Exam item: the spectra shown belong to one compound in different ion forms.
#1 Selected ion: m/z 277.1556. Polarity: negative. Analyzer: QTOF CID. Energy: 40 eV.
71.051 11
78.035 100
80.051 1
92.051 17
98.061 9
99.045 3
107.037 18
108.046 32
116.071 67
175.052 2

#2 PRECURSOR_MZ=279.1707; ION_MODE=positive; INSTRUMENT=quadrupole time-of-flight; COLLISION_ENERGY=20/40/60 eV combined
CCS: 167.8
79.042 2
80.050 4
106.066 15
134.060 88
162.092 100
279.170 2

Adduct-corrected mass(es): 278.1629 from 277.1556 as [M-H]-; 278.1634 from 279.1707 as [M+H]+.
Identify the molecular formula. C15H22N2O3
Major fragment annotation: from the [M-H]- precursor, 116.071 C5H10NO2-; 108.046 C6H6NO-; 107.037 C6H5NO-; 92.051 C6H6N-; 78.035 C5H4N-
SMILES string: CC(C)C(O)C(=O)NC1CCCOC1c1ccncc1
Any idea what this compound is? (2S)-2-hydroxy-3-methyl-N-[(2R,3S)-2-(pyridin-4-yl)oxan-3-yl]butanamide
